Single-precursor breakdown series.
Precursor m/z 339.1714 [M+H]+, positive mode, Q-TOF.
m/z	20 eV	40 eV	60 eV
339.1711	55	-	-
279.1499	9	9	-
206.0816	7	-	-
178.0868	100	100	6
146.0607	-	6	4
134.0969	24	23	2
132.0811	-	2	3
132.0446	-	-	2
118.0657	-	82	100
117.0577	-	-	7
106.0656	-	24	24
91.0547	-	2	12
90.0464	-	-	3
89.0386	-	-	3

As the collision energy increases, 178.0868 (C10H12NO2+) gives way to 118.0657 (C8H8N+) as the dominant ion.
Deduce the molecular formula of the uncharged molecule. C20H22N2O3. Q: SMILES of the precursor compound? COC(=O)CNc1ccc(CC(=O)N2CCCc3ccccc32)cc1.
